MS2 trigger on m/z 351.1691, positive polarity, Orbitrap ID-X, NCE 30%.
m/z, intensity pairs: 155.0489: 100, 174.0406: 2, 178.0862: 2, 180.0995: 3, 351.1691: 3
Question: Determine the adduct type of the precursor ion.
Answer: [M+H]+
Question: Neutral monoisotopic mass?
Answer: 350.1606
Question: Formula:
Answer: C19H21F3N2O
Question: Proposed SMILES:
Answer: O=C(NCC1CCN(CC(F)(F)F)CC1)c1cccc2ccccc12
